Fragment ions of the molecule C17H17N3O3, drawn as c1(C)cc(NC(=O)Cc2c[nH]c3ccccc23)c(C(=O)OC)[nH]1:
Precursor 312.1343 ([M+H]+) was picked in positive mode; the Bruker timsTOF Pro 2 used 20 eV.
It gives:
Intense: 123.0558 [C6H7N2O+], 130.0656 [C9H8N+], 155.0824 [C7H11N2O2+]
Moderate: 252.1132 [C15H14N3O+], 280.1085 [C16H14N3O2+], 312.1345 [C17H18N3O3+]
Faint: 158.0611 [C10H8NO+]
Ion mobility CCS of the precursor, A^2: 172.7
